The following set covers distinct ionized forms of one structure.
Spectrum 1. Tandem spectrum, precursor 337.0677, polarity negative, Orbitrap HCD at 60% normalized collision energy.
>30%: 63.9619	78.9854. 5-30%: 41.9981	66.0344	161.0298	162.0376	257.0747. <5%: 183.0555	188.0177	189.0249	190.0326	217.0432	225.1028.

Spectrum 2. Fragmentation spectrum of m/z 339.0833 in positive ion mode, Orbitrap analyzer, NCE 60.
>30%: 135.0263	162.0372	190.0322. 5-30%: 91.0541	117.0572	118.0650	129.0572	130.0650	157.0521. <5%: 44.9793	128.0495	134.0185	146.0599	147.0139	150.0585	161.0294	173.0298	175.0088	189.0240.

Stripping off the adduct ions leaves 338.0750 from 337.0677 as [M-H]-, 338.0760 from 339.0833 as [M+H]+.
Proposed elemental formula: C15H18N2O3S2
Give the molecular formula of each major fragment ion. from the [M+H]+ precursor, 190.0322 C10H8NOS+; 162.0372 C9H8NS+; 146.0599 C9H8NO+
Elucidated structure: c1(-c2ccc(C)s2)c[nH]cc1C(=O)N1CCC(S(C)(=O)=O)C1
